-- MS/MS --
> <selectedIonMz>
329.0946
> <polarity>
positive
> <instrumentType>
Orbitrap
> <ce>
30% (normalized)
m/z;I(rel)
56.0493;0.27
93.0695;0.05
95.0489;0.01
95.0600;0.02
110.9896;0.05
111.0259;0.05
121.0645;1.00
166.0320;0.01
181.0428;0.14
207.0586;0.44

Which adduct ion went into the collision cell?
[M+H]+
So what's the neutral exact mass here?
328.0882
Which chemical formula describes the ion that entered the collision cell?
C17H17N2O3S+
Annotate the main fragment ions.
207.0586 C10H11N2OS+, 181.0428 C8H9N2OS+, 121.0645 C8H9O+, 93.0695 C7H9+, 56.0493 C3H6N+
Formula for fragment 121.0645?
C8H9O+
From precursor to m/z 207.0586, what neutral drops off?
C7H6O2
Formula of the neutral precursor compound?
C17H16N2O3S
How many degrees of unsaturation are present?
11
Which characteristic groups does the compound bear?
amide, benzene ring, thiophene
SMILES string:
CC(Oc1ccccc1)C(=O)NCc1cc(-c2cccs2)on1
